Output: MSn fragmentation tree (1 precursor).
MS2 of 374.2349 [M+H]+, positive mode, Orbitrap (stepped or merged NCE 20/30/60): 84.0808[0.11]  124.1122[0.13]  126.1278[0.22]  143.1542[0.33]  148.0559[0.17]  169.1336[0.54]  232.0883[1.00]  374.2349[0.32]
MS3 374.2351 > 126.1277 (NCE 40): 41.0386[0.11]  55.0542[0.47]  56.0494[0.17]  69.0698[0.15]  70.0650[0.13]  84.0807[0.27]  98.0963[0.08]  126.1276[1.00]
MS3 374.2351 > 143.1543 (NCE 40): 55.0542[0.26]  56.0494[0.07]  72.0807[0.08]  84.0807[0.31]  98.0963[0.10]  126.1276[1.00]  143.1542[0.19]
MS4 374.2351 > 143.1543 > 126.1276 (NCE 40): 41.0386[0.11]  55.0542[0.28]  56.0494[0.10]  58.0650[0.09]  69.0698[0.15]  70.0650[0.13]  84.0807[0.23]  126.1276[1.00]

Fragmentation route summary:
C20H29FN5O+ -(C12H13FN4O)-> C8H16N+
C20H29FN5O+ -(C12H10FN3O)-> C8H19N2+ -(H3N)-> C8H16N+
Formula: C20H28FN5O
Smiles: CCCN1CCC(CNC(=O)NCc2ccc(-n3ccnc3C)c(F)c2)C1
